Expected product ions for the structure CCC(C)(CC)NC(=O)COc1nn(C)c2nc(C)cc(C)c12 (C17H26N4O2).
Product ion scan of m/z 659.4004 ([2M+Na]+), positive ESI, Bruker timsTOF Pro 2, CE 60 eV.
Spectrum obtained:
intense	341.1959 [C17H26N4NaO2+]
moderate	257.1013 [C11H14N4NaO2+]
faint	136.0729 [C6H11NNaO+]
Ion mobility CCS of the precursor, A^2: 258.1
